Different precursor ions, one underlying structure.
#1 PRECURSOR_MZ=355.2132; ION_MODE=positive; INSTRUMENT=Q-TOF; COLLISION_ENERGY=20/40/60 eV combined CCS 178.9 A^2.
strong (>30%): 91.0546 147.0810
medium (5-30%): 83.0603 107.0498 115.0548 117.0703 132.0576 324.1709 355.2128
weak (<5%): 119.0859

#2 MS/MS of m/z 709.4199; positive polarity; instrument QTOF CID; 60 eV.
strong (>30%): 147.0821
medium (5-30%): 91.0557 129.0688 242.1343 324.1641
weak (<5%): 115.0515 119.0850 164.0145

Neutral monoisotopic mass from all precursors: 354.2059 from 355.2132 as [M+H]+, 354.2063 from 709.4199 as [2M+H]+.
- What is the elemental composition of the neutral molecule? C20H26N4O2
- Write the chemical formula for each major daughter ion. from the [2M+H]+ precursor, 147.0821 C10H11O+; 129.0688 C10H9+; 91.0557 C7H7+
- Name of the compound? (5R,6R)-5-{[3-(2-methoxyphenyl)prop-2-en-1-yl]amino}-1-methyl-6-(1-methyl-1H-imidazol-2-yl)piperidin-2-one
- Report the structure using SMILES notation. COc1ccccc1C=CCNC1CCC(=O)N(C)C1c1nccn1C
